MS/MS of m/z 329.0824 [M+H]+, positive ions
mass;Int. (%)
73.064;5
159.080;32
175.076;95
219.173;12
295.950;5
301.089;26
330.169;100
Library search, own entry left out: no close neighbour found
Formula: C15H18Cl2N2O2
Main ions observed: 301.089 C14H19Cl2N2O+; 73.064 C4H9O+
Inferred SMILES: CCC1C(=O)NCCN1C(=O)CCc1cccc(Cl)c1Cl
Instrument: Bruker timsTOF Pro 2
Collision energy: 20 eV
Collision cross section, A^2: 187.6
